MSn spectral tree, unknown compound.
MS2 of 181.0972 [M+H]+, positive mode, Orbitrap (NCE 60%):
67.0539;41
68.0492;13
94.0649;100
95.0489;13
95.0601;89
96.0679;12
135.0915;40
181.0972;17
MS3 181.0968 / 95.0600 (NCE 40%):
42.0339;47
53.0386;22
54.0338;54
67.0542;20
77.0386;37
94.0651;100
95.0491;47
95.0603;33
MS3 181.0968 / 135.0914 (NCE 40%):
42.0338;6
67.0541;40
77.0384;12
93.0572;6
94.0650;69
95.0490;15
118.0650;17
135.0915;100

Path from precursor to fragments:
C9H13N2O2+, minus C4H6O2 gives C5H7N2+
C9H13N2O2+, minus CH2O2 gives C8H11N2+
- What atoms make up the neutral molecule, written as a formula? C9H12N2O2
- Structure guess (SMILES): Cc1ncc2n1CCC(C(=O)O)C2
